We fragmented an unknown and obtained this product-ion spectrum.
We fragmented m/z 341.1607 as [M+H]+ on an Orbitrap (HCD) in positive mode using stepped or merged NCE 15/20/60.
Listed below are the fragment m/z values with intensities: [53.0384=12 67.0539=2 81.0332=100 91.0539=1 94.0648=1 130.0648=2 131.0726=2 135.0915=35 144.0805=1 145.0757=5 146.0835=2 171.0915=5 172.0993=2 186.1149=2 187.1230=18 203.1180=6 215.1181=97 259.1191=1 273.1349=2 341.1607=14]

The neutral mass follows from [M+H]+ as 341.1607 - 1.0073 = 340.1534 Da.
Candidates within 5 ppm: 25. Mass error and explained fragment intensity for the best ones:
C18H20N4O3 -0.3 ppm, 100%
C13H21ClN8O +2.2 ppm, 100%
C12H21N8O2P +2.7 ppm, 100%
Result: C18H20N4O3 (-0.3 ppm, RDBE 11). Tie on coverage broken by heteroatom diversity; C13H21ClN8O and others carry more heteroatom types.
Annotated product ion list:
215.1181 C13H15N2O+, loss of C5H6N2O2
145.0757 C9H9N2+, loss of C9H12N2O3
135.0915 C8H11N2+, loss of C10H10N2O3
81.0332 C5H5O+, loss of C13H16N4O2
53.0384 C4H5+, loss of C14H16N4O3
Substructures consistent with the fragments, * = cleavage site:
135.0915 *Cc1cc(C2CC2)n(C)n1
81.0332 *Cc1ccco1
The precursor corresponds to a C18H20N4O3 species with structure Cc1cc(C(=O)N(Cc2cc(C3CC3)n(C)n2)Cc2ccco2)no1.
